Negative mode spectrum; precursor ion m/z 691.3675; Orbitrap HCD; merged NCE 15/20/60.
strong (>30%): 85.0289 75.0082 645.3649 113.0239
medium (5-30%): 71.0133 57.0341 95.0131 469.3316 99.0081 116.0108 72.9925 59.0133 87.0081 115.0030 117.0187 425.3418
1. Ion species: [M+HCOO]-
2. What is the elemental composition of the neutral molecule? C36H54O10
3. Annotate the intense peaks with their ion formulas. 113.0239 C5H5O3-; 85.0289 C4H5O2-; 75.0082 C2H3O3-; 71.0133 C3H3O2-; 57.0341 C3H5O-
4. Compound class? Lipids and lipid-like molecules > Prenol lipids
5. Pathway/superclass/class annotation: Terpenoids / Triterpenoids / Oleanane triterpenoids
6. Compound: Monoglucuronylglycyrrhetinic acid
7. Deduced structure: CC1(C(=O)O)CCC2(C)CCC3(C)C(=CC(=O)C4C5(C)CCC(OC6OC(C(=O)O)C(O)C(O)C6O)C(C)(C)C5CCC43C)C2C1
8. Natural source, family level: Fabaceae
